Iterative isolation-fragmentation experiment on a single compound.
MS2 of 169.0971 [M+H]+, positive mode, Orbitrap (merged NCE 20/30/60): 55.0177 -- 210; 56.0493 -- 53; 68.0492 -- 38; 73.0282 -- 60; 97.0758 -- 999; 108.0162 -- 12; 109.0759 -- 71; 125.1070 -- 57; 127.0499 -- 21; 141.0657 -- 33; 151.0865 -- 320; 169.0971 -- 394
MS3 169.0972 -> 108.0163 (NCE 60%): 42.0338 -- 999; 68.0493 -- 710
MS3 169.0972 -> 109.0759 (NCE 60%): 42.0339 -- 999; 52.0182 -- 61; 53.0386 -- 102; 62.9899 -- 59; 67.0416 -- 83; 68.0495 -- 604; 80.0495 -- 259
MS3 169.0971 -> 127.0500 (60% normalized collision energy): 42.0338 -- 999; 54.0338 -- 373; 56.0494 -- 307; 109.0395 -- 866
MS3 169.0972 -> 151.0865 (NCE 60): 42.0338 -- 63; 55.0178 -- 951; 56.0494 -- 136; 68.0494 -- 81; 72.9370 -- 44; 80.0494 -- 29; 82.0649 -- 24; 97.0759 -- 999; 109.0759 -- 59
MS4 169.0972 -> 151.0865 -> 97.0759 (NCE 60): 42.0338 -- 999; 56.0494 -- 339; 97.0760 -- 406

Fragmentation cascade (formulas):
C8H13N2O2+ -(C2H4O2)-> C6H9N2+
C8H13N2O2+ -(C3H6)-> C5H7N2O2+
C8H13N2O2+ -(H2O)-> C8H11N2O+ -(C3H2O)-> C5H9N2+
Q: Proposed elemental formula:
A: C8H12N2O2
Q: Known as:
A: 3-(3,5-dimethyl-1H-pyrazol-1-yl)propanoic acid
Q: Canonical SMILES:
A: Cc1cc(C)n(CCC(=O)O)n1
